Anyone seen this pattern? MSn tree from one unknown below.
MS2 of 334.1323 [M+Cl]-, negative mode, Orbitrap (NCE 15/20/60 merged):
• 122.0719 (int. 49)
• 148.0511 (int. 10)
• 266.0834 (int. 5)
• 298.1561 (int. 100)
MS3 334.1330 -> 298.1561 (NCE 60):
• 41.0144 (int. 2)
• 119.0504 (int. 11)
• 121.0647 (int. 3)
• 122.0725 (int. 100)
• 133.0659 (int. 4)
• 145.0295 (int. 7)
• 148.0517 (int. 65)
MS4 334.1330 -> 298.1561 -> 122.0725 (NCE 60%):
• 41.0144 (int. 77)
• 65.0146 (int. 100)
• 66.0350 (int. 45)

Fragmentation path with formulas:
C17H21ClN3O2- -(ClH)-> C17H20N3O2- -(C11H12O2)-> C6H8N3-
- From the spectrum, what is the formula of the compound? C17H21N3O2
- SMILES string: C1(c2cc(NC(=O)C(C)Cc3ccc(OC)cc3)n[nH]2)CC1
